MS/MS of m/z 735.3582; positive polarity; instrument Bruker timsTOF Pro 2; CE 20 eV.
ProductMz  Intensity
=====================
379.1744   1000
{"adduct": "[2M+Na]+", "neutral_mass": "356.1848", "formula": "C19H24N4O3"}
